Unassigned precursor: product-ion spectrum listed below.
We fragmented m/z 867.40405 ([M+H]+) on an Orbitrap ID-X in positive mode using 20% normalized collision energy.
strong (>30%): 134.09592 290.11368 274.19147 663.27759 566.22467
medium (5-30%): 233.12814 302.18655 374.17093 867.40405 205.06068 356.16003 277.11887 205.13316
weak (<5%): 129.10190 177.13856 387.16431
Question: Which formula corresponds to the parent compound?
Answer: C45H54N8O10
Question: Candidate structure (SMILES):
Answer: CCC1NC(=O)C(NC(=O)c2ncccc2O)C(C)OC(=O)C(c2ccccc2)NC(=O)C2CC(=O)CCN2C(=O)C(Cc2ccc(N(C)C)cc2)N(C)C(=O)C2CCCN2C1=O
Question: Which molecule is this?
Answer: Pristinamycin IA
Question: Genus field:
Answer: Streptomyces
